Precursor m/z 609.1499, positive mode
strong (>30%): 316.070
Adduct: [2M+Na]+
Formula: C16H11N3O3
Instrument: Bruker timsTOF Pro 2
Collision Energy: 20/40/60 eV combined
Ccs: 242.8
